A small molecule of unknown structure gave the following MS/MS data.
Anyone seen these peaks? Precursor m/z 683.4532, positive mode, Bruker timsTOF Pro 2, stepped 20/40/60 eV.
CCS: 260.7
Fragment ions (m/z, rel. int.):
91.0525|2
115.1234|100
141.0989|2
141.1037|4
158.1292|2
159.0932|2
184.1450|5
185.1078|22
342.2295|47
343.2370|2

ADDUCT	[2M+H]+
FORMULA	C19H27N5O
GROUPS	tertiary amine; urea; benzene ring; piperazine; pyrazole
NAME	N-[1-(1-benzyl-1H-pyrazol-4-yl)ethyl]-4-ethylpiperazine-1-carboxamide
SMILES	CCN1CCN(C(=O)NC(C)c2cnn(Cc3ccccc3)c2)CC1
